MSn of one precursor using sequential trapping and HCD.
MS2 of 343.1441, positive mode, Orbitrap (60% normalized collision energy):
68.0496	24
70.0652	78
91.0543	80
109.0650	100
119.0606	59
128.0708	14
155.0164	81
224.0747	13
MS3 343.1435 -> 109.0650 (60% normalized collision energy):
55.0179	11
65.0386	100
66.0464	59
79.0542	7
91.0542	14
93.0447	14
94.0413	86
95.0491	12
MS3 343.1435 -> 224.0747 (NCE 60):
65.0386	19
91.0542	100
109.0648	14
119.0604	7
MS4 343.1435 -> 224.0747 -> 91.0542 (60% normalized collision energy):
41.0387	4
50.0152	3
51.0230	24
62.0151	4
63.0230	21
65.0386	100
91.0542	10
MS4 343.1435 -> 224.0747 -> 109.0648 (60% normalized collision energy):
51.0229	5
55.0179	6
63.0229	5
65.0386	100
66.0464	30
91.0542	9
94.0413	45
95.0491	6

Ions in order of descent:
C14H23N4O4S+ -(C3H9N3O2)-> C11H14NO2S+ -(C4H7NO2S)-> C7H7+
Q: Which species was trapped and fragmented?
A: [M+H]+
Q: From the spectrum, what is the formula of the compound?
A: C14H22N4O4S
Q: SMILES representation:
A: COC(=O)C(CCCN=C(N)N)NS(=O)(=O)c1ccc(C)cc1
Q: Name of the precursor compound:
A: Tame
